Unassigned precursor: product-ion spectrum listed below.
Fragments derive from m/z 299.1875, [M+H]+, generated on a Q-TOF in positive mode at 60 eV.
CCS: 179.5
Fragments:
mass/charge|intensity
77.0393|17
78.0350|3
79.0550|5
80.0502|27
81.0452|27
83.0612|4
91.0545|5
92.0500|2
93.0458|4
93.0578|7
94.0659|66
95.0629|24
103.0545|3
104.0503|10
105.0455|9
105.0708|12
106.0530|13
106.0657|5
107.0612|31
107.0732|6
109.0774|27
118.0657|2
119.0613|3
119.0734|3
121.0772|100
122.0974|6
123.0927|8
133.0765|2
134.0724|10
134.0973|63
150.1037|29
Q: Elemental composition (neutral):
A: C17H22N4O
Q: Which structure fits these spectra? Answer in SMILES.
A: Cc1ccc(NC(=O)CN2Cc3c[nH]nc3C(C)C2)cc1C
